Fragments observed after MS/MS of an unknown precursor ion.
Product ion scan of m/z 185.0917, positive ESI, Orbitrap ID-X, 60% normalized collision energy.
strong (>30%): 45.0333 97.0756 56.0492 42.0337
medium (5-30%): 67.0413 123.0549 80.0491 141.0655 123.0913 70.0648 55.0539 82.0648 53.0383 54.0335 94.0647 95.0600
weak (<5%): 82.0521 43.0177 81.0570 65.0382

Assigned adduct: [M+H]+. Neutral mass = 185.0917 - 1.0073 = 184.0844 Da.
Filtering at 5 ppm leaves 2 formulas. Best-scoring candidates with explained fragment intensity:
C6H14F2N2S -0.8 ppm, 26%
C8H12N2O3 -2.0 ppm, 100%
The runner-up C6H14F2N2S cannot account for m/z 45.0333, which C8H12N2O3 explains as C2H5O+.
Final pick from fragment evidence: C8H12N2O3, at -2.0 ppm, RDBE 4.
What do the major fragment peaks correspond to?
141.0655 C6H9N2O2+, loss of C2H4O
123.0913 C7H11N2+, loss of CH2O3
123.0549 C6H7N2O+, loss of C2H6O2
97.0756 C5H9N2+, loss of C3H4O3
95.0600 C5H7N2+, loss of C3H6O3
94.0647 C6H8N+, loss of C2H5NO3
82.0521 C4H6N2+, loss of C4H7O3
80.0491 C5H6N+, loss of C3H7NO3
45.0333 C2H5O+, loss of C6H8N2O2
Candidate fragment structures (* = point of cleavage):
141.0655 *n1nc(C)c(C(=O)O)c1C
123.0913 *CCn1nc(C)c(*)c1C
97.0756 *c1c(C)nn(*)c1C
95.0600 *c1c(C)nn(*)c1C
The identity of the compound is Cc1nn(CCO)c(C)c1C(=O)O, formula C8H12N2O3.
